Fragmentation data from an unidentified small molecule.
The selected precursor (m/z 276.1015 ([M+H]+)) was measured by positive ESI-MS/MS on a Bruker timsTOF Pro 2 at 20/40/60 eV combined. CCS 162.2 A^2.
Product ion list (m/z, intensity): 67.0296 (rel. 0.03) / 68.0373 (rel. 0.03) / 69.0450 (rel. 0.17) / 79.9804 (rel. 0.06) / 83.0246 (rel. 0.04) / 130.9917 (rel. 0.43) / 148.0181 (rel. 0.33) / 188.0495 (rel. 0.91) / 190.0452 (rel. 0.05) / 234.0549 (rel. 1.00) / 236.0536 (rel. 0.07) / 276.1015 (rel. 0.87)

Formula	C10H17N3O4S
Smiles	CC(C)n1cc(S(=O)(=O)NC(C)(C)C(=O)O)cn1
